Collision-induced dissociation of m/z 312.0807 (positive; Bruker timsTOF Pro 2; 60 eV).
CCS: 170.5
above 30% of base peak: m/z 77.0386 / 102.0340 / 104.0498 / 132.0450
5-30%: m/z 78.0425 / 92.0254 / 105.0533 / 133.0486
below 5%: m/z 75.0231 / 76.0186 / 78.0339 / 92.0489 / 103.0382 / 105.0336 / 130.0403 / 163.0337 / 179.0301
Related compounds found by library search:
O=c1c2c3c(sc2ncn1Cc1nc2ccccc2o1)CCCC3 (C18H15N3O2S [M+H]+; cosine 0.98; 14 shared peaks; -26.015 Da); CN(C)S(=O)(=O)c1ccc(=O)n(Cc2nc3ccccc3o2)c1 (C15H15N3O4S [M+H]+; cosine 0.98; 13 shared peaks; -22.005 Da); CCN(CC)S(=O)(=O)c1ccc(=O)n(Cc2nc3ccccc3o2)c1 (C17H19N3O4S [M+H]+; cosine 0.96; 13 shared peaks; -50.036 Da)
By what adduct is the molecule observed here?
[M+H]+
Determine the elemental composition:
C16H13N3O2S
Peak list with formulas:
163.0337 C8H7N2S+, 132.0450 C8H6NO+, 104.0498 C7H6N+, 102.0340 C7H4N+, 77.0386 C6H5+
Any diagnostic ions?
77.0386 = phenyl
In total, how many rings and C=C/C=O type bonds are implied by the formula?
12
Functional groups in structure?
benzene ring; thiophene; pyrimidine
Please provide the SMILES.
Cc1sc2ncn(Cc3nc4ccccc4o3)c(=O)c2c1C
